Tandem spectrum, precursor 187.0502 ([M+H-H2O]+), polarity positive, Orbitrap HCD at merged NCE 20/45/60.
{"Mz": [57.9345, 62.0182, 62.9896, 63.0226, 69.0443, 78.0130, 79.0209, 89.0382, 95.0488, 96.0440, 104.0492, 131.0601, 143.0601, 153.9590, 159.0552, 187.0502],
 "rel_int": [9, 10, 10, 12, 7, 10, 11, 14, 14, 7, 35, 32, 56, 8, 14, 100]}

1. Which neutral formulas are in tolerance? C10H8N2O3 (0.0 ppm), C8H10F2N2S (+1.0 ppm), C5H9ClN6O (+4.2 ppm), C5H11F3N2OS (-4.6 ppm); 6 CHNOPSFCl formulas within 5 ppm
2. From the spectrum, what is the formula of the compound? C10H8N2O3
3. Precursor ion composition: C10H7N2O2+
4. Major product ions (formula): 159.0552 C9H7N2O+; 143.0601 C9H7N2+; 131.0601 C8H7N2+; 95.0488 C6H7O+; 63.0226 C5H3+
5. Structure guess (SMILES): O=C(O)c1cc(-n2ccnc2)ccc1O
